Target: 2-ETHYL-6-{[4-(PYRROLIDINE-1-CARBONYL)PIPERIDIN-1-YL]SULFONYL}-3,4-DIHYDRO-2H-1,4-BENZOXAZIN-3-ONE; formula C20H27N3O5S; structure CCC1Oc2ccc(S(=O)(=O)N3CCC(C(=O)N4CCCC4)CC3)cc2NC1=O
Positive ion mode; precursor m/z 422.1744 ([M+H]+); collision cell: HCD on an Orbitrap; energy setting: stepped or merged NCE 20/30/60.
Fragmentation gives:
strong (>30%): 72.081 194.081 323.106 422.174
medium (5-30%): 69.033 82.065 126.091 176.071 192.065 204.077 240.032 245.095 269.059 351.100
weak (<5%): 84.081 124.039
